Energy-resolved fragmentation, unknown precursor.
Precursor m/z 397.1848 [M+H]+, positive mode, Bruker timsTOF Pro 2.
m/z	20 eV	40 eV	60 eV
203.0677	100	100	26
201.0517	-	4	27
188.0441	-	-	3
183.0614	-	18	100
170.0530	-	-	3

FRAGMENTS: 203.0677 C13H9F2+; 201.0517 C13H7F2+
FORMULA: C22H22F2N4O
SMILES: Fc1ccc(C(c2ccc(F)cc2)N2CCN(c3nnc(C4CC4)o3)CC2)cc1
